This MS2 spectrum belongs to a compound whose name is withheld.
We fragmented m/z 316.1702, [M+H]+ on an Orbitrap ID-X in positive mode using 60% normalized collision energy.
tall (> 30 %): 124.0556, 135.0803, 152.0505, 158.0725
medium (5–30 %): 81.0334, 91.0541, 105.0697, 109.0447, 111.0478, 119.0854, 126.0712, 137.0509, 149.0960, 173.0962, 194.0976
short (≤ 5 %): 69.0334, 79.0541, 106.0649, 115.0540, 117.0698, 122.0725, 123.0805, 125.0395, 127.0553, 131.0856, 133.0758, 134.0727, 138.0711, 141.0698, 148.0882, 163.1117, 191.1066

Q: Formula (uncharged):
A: C19H22FNO2
Q: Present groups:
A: amide, methoxy, benzene ring, aryl fluoride
Q: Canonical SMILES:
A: COc1ccc(CCCC(=O)Nc2cccc(F)c2C)c(C)c1
